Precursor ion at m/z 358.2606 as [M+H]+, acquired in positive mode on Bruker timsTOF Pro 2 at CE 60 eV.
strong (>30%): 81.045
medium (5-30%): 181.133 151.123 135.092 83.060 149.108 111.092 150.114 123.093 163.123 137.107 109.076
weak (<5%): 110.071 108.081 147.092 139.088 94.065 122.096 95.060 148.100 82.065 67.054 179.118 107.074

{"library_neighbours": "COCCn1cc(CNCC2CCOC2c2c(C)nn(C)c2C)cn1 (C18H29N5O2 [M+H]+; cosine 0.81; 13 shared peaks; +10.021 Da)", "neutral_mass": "357.2529", "formula": "C20H31N5O", "fragments": "181.133 C10H17N2O+; 151.123 C9H15N2+; 135.092 C8H11N2+; 83.060 C4H7N2+; 81.045 C4H5N2+", "smiles": "Cc1nn(C)c(C)c1C1OCCC1CNCc1ccnn1C1CCCC1", "name": "[(1-cyclopentyl-1H-pyrazol-5-yl)methyl]({[(2S,3R)-2-(1,3,5-trimethyl-1H-pyrazol-4-yl)oxolan-3-yl]methyl})amine"}
